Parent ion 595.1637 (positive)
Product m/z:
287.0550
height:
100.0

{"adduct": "[M]+", "formula": "C27H31O15+", "precursor_ion": "C27H31O15+", "fragments": "287.0550 C15H11O6+", "class": "Phenylpropanoids and polyketides > Flavonoids", "smiles": "OC1C(OCC2OC(Oc3cc4c(O)cc(O)cc4[o+]c3-c3ccc(O)c(O)c3)C(O)C(O)C2O)OC(C)C(O)C1O", "name": "Cyanidin 3-O-rutinoside", "reported_from": "Prunus avium, Rubus idaeus, Ribes nigrum, Punica granatum, among others", "instrument": "Orbitrap ID-X", "collision_energy": "NCE 30%"}
